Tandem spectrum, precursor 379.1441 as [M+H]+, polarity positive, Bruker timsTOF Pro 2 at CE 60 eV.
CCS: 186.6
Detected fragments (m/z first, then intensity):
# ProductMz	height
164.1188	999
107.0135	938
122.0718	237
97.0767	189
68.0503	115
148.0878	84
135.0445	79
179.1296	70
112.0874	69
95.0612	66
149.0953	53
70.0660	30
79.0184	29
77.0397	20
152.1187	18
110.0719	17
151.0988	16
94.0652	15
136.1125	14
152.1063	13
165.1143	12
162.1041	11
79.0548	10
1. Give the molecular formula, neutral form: C17H22N4O4S
2. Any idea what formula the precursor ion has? C17H23N4O4S+
3. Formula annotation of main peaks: 164.1188 C9H14N3+, 148.0878 C8H10N3+, 122.0718 C6H8N3+, 107.0135 C6H3O2+, 68.0503 C4H6N+
4. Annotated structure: CC(C)c1nc2n(n1)CCCC2NS(=O)(=O)c1cccc2c1OCCO2
